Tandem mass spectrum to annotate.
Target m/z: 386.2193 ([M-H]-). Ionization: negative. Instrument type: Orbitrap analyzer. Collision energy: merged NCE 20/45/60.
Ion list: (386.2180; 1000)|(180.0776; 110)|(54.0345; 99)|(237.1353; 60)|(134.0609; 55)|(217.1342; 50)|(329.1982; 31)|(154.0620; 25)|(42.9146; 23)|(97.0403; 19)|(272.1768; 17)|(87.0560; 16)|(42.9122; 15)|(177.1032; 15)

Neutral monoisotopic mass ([M-H]-): 386.2193 + 1.0073 = 387.2266 Da
Candidates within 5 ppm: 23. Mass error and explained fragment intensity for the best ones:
C15H30ClN9O +1.0 ppm, 93%
C20H29N5O3 -1.2 ppm, 93%
C14H30N9O2P +1.5 ppm, 93%
Result: C20H29N5O3 (-1.2 ppm, RDBE 9). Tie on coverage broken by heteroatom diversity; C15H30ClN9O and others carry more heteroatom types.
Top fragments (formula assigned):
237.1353 C11H17N4O2-, loss of C9H11NO
217.1342 C13H17N2O-, loss of C7H11N3O2
180.0776 C8H10N3O2-, loss of C12H18N2O
134.0609 C8H8NO-, loss of C12H20N4O2
54.0345 C3H4N-, loss of C17H24N4O3
Substructure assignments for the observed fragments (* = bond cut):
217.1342 *CCN1CCN(c2ccccc2OC)CC1
180.0776 *CCNc1cc(=O)n(C)c(=O)n1C
54.0345 *CCCN*
Everything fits urapidil, C20H29N5O3, SMILES COc1ccccc1N1CCN(CCCNc2cc(=O)n(C)c(=O)n2C)CC1.
